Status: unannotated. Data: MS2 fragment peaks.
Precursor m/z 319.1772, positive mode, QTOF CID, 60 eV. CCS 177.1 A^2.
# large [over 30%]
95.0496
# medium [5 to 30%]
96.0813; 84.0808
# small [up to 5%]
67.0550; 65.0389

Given [M+H]+, one obtains M = 319.1772 - 1.0073 = 318.1699 Da.
Formula: C16H22N4O3, +2.3 ppm, RDBE 8 (one of 24 candidates at 10 ppm).
Peak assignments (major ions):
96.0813 C6H10N+, loss of C10H13N3O3
95.0496 C6H7O+, loss of C10H16N4O2
84.0808 C5H10N+, loss of C11H13N3O3
Q: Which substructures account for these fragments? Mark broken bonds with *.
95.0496 *Cc1ccoc1C
The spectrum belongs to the C16H22N4O3 compound Cc1noc(CN2CCCCC(NCc3ccoc3C)C2=O)n1.
